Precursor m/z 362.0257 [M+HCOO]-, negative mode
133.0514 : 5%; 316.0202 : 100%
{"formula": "C13H12BrN5", "fragments": "316.0202 C13H11BrN5-; 133.0514 C6H5N4-", "smiles": "n1c(NCc2ccc(Br)cc2)ccc2nnc(C)n12", "name": "N-[(4-bromophenyl)methyl]-3-methyl-[1,2,4]triazolo[4,3-b]pyridazin-6-amine", "instrument": "Orbitrap ID-X", "collision_energy": "15% (normalized)"}
